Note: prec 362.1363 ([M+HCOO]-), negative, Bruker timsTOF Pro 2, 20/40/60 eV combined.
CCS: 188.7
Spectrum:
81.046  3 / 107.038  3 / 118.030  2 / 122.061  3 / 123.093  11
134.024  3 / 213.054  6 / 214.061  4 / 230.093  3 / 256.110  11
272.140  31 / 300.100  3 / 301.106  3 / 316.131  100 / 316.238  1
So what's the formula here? C16H19N3O4. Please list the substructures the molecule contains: carboxylic acid; amide; methoxy; benzene ring; pyrazole. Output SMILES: COc1cc(NC(=O)c2cn(C(C)C)nc2C)ccc1C(=O)O.
